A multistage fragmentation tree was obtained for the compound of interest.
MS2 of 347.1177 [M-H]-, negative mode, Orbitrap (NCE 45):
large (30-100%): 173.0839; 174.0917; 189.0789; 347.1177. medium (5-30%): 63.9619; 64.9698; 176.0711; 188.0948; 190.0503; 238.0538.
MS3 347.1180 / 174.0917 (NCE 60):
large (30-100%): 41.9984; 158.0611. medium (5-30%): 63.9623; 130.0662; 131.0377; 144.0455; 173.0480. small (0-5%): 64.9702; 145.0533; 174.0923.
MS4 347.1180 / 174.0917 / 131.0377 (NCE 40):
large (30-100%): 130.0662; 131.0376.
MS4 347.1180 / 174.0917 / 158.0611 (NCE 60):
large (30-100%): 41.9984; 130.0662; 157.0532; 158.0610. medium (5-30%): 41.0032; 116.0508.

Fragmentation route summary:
C16H19N4O3S-, minus C5H7N3O2S gives C11H12NO-, minus C3H7 gives C8H5NO-
C16H19N4O3S-, minus C5H7N3O2S gives C11H12NO-, minus CH4 gives C10H8NO-
1. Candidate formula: C16H20N4O3S
2. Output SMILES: Cn1ccc(CNS(=O)(=O)c2ccc3c(c2)C(C)(C)CC(=O)N3)n1
